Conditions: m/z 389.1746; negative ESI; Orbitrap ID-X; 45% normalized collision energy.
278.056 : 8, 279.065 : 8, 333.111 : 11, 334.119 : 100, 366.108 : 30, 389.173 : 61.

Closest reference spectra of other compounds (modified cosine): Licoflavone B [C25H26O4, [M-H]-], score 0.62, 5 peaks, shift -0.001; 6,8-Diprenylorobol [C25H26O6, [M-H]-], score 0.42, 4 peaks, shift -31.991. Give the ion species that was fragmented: [M-H]-. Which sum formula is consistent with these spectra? C25H26O4. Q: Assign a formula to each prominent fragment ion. 334.119 C21H18O4-, 333.111 C21H17O4-, 279.065 C17H11O4-, 278.056 C17H10O4-. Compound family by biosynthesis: Shikimates and Phenylpropanoids > Isoflavonoids > Isoflavones. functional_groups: phenol; benzene ring; prenyl. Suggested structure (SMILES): CC(C)=CCc1cc(-c2coc3c(CC=C(C)C)c(O)ccc3c2=O)ccc1O. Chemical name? Erysubin f. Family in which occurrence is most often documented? Fabaceae.
